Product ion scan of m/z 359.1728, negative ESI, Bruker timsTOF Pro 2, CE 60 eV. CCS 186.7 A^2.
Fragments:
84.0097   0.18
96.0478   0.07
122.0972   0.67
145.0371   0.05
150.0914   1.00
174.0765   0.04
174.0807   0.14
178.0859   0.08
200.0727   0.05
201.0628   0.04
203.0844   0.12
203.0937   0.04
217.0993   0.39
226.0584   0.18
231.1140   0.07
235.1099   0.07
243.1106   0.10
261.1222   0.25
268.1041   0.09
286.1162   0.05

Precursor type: [M-H]-. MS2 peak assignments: 217.0993 C12H13N2O2-, 150.0914 C9H12NO-, 122.0972 C8H12N-. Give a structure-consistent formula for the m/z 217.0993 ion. C12H13N2O2-. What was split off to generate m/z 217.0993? C6H10N2O2. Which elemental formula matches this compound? C18H24N4O4. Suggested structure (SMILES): CCc1nnc(C2CC(O)CN2C(=O)c2cc(O)nc(CC(C)C)c2)o1.
